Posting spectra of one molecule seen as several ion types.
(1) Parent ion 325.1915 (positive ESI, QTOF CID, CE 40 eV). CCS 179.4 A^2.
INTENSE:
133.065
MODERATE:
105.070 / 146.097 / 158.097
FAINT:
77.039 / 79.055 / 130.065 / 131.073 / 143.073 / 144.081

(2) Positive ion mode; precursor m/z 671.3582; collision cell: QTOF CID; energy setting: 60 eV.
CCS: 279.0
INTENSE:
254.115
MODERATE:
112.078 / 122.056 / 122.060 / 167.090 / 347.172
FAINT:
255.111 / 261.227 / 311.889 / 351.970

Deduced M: 324.1842 from 325.1915 as [M+H]+, 324.1845 from 671.3582 as [2M+Na]+.
Empirical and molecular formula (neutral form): C20H24N2O2
Identify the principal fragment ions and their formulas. from the [M+H]+ precursor, 158.097 C11H12N+, 146.097 C10H12N+, 133.065 C9H9O+, 130.065 C9H8N+, 105.070 C8H9+
Structure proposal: Cc1ccc(C(=O)N2CCC(O)(Cc3ccccn3)CC2)cc1C
Name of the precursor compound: 1-(3,4-dimethylbenzoyl)-4-[(pyridin-2-yl)methyl]piperidin-4-ol
